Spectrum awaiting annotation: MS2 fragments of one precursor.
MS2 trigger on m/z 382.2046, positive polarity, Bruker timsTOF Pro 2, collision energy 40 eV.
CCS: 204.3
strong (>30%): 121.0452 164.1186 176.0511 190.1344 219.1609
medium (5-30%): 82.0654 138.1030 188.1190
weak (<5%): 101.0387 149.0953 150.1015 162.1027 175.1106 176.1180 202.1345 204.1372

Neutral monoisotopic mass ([M+H]+): 382.2046 - 1.0073 = 381.1973 Da
50 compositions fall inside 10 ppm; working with C21H24FN5O (+2.2 ppm; RDBE 12).
Top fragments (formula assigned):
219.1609 C12H19N4+, loss of C9H6FNO
190.1344 C11H16N3+, loss of C10H9FN2O
176.0511 C10H7FNO+, loss of C11H18N4
164.1186 C9H14N3+, loss of C12H11FN2O
162.1027 C9H12N3+, loss of C12H13FN2O
150.1015 C8H12N3+, loss of C13H13FN2O
138.1030 C7H12N3+, loss of C14H13FN2O
82.0654 C5H8N+, loss of C16H17FN4O
Q: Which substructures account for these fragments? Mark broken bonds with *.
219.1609 *CN1CCN(c2nccc(C(C)C)n2)CC1
190.1344 *CCN(CC*)c1nccc(C(C)C)n1
176.0511 *Cc1ncc(-c2ccc(F)cc2)o1
138.1030 *N(*)c1nccc(C(C)C)n1
Formula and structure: C21H24FN5O; CC(C)c1ccnc(N2CCN(Cc3ncc(-c4ccc(F)cc4)o3)CC2)n1
